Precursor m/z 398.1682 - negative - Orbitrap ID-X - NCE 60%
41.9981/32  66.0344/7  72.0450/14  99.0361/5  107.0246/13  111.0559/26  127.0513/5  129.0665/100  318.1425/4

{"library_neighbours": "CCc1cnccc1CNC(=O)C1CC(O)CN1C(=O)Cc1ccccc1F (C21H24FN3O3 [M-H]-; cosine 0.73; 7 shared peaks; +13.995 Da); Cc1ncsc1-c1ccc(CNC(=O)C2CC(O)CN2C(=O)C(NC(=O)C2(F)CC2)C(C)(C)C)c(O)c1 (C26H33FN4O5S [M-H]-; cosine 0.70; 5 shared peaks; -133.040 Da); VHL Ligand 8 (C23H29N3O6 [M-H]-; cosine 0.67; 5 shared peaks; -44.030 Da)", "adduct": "[M-H]-", "formula": "C19H24F3N3O3", "fragments": "129.0665 C5H9N2O2-, 111.0559 C5H7N2O-, 41.9981 CNO-", "diagnostic_ions": "41.9981 = cyanate", "smiles": "CC(=O)N1CC(O)CC1C(=O)NC1CN(CC(F)(F)F)CC1c1ccccc1"}
